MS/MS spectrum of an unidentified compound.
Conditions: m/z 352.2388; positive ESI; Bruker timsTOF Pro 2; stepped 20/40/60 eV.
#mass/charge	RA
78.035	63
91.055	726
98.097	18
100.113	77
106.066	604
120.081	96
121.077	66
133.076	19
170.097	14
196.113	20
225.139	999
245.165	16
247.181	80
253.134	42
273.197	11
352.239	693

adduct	[M+H]+
formula	C22H29N3O
smiles	CC(c1ccccn1)N(CC(=O)N1CCCCCC1)Cc1ccccc1
name	1-(azepan-1-yl)-2-{benzyl[1-(pyridin-2-yl)ethyl]amino}ethan-1-one
